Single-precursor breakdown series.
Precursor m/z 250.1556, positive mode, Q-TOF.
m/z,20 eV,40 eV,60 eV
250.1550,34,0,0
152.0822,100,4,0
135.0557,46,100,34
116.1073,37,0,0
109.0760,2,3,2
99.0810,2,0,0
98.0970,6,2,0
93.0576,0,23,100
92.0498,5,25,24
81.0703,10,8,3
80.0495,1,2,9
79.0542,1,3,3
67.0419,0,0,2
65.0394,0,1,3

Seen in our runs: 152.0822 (C7H10N3O+) tops the low-energy scan, 93.0576 (C6H7N+) tops the high-energy scan.
1. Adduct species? [M+H]+
2. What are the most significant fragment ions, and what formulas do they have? 152.0822 C7H10N3O+; 135.0557 C7H7N2O+; 116.1073 C6H14NO+; 93.0576 C6H7N+; 92.0498 C6H6N+
3. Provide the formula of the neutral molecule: C13H19N3O2
4. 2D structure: O=C(NCc1cccnc1)NC1(CO)CCCC1
5. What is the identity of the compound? 3-[1-(hydroxymethyl)cyclopentyl]-1-[(pyridin-3-yl)methyl]urea
